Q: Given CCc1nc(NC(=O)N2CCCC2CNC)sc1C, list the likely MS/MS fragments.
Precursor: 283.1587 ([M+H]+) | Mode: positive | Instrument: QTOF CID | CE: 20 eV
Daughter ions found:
mz,intensity
84.081,17
115.123,40
141.103,4
143.064,33
169.044,100
252.117,5
283.160,8
